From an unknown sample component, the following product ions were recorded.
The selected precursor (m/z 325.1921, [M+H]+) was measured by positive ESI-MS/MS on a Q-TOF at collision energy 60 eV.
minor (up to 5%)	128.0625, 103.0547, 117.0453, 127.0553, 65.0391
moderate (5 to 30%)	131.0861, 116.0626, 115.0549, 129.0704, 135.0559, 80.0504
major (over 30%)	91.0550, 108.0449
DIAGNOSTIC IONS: 91.0550 = benzyl/tropylium
FORMULA: C20H24N2O2
SMILES: CCCN(C(=O)c1cc(C)cc(O)n1)C1CCc2ccccc2C1
